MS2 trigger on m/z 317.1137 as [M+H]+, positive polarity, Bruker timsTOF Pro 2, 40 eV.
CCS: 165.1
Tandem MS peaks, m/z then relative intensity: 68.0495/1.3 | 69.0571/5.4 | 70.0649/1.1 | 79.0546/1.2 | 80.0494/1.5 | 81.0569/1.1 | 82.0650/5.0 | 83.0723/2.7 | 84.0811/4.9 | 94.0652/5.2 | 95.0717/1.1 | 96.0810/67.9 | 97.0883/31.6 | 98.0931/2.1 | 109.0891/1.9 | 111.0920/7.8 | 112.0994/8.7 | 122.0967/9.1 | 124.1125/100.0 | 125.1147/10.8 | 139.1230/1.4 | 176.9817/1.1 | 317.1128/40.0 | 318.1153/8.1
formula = C14H18F2N2O2S
smiles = O=S(=O)(NC1CCN2CCCCC12)c1ccc(F)cc1F
